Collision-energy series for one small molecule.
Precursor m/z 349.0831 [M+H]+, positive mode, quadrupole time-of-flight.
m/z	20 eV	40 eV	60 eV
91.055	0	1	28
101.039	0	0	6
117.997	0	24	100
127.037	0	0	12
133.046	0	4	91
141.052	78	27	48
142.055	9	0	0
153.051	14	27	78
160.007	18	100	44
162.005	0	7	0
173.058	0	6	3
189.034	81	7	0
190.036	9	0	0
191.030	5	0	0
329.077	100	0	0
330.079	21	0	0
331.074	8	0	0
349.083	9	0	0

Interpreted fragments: 329.077 C14H15F2N2O3S+, 160.007 C5H6NO3S+, 153.051 C9H7F2+. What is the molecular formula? C14H15F3N2O3S. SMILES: Cc1noc(C)c1S(=O)(=O)NCCc1ccc(C(F)(F)F)cc1.
